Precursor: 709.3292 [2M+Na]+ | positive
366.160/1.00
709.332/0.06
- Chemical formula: C19H22FN3O2
- Instrument: Bruker timsTOF Pro 2
- CE: 20 eV
- Collision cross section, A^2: 262.1
